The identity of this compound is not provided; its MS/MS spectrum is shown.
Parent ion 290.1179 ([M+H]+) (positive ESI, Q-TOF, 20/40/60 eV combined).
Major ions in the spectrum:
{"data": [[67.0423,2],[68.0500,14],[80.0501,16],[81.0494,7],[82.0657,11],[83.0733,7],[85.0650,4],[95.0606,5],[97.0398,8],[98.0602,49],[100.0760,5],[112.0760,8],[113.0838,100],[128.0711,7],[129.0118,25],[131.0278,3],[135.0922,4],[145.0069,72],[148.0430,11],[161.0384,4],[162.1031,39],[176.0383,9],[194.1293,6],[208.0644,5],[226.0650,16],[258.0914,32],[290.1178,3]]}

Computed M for [M+H]+: 290.1179 - 1.0073 = 289.1106
For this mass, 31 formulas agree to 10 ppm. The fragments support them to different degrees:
C10H17FN5O2P +0.8 ppm, 62%
C9H13F2N7O2 +2.6 ppm, 68%
C7H18F2N5O3P -3.1 ppm, 63%
C11H19N3O4S +3.4 ppm, 95%
C9H16FN7OS -5.1 ppm, 61%
Looks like C11H19N3O4S is the answer: fragments fit, +3.4 ppm, RDBE 4.
The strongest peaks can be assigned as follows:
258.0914 C10H16N3O3S+, loss of methanol (CH4O)
226.0650 C9H12N3O2S+, loss of C2H8O2
145.0069 C4H5N2O2S+, loss of C7H15NO2
129.0118 C4H5N2OS+, loss of C7H15NO3
113.0838 C6H11NO+, loss of C5H9N2O3S
98.0602 C5H8NO+, loss of C6H12N2O3S
80.0501 C5H6N+, loss of C6H14N2O4S
Fragment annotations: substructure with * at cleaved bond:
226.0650 *CC1CC(*)CN1S(=O)(=O)c1cnn(C)c1
145.0069 *S(=O)(=O)c1cnn(C)c1
98.0602 *C1CC(OC)CN1*
Match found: C11H19N3O4S / COCC1CC(OC)CN1S(=O)(=O)c1cnn(C)c1
Stereo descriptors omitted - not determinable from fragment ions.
